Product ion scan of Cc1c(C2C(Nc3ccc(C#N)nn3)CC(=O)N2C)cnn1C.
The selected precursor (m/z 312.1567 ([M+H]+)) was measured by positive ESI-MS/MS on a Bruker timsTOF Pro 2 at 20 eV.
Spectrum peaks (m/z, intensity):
[96.0445, 12] | [97.0760, 11] | [164.1199, 3] | [185.0468, 3] | [192.1142, 48] | [198.0792, 2] | [216.0886, 80] | [253.1195, 53] | [281.1151, 100] | [312.1574, 22]
Ion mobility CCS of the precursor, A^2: 178.1
